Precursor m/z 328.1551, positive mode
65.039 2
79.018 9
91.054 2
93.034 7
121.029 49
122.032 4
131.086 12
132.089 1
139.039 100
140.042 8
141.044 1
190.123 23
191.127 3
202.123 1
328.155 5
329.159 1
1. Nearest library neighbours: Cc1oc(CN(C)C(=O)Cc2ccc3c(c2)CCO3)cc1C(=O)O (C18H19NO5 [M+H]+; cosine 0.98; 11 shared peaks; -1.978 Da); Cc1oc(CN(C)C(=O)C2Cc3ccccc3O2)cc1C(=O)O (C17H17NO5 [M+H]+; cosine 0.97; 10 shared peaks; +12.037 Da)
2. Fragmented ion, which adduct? [M+H]+
3. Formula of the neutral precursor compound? C19H21NO4
4. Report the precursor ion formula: C19H22NO4+
5. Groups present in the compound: carboxylic acid, amide, benzene ring, furan
6. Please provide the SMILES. Cc1oc(CN(C)C(=O)Cc2ccc3c(c2)CCC3)cc1C(=O)O
7. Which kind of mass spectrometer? Bruker timsTOF Pro 2
8. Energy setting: 20/40/60 eV combined
9. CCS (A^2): 185.2
